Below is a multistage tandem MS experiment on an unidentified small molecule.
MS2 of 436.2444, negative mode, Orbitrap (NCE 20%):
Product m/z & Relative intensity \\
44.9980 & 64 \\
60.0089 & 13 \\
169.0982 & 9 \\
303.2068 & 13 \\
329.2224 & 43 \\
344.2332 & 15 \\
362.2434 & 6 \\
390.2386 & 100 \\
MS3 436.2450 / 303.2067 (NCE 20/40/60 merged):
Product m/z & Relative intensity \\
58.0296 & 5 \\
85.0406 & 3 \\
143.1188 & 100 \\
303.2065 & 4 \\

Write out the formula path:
C22H34N3O6-, minus C4H7NO4 gives C18H27N2O2-
1. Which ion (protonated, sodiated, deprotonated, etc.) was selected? [M+HCOO]-
2. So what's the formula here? C21H33N3O4
3. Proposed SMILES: CNC(=O)C(NC(=O)C(CCCc1ccccc1)C(C)N(O)C=O)C(C)(C)C
